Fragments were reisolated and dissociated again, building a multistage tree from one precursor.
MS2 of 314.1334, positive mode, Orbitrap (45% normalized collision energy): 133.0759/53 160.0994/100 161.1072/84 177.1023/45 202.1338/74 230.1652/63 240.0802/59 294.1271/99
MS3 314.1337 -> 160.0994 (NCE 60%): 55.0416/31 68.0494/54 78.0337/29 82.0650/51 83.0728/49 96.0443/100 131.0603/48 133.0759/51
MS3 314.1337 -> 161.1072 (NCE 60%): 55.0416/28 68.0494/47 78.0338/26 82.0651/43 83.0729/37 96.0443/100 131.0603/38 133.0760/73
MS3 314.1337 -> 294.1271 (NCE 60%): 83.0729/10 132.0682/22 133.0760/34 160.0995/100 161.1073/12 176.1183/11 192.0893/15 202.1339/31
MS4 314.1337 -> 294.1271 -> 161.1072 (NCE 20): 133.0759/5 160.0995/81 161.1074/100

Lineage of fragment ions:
C14H21FN3O2S+ -(C4H9FNO2S)-> C10H12N2+
C14H21FN3O2S+ -(C4H8FNO2S)-> C10H13N2+
C14H21FN3O2S+ -(FH)-> C14H20N3O2S+ -(C4H7NO2S)-> C10H13N2+
Q: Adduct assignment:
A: [M+H]+
Q: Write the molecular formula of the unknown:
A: C14H20FN3O2S
Q: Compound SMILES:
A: O=S(=O)(c1ccnc(N2CCCC(F)C2)c1)N1CCCC1
